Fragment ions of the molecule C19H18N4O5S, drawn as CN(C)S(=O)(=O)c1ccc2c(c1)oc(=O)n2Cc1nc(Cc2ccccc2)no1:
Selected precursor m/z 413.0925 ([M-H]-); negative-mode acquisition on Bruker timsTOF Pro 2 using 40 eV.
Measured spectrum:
- 133.017 | 21
- 149.011 | 11
- 151.044 | 2
- 162.020 | 3
- 186.031 | 6 C9H4N3O2-
- 196.979 | 18
- 241.029 | 100 C9H9N2O4S-
- 368.087 | 2
